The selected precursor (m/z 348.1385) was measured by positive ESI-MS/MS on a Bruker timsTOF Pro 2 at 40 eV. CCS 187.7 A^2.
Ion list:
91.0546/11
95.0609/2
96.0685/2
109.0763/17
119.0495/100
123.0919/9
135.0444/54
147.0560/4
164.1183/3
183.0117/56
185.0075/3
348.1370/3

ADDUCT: [M+H]+
FORMULA: C17H21N3O3S
SMILES: Cn1nccc1C1CCN(S(=O)(=O)c2ccc3c(c2)CCO3)CC1
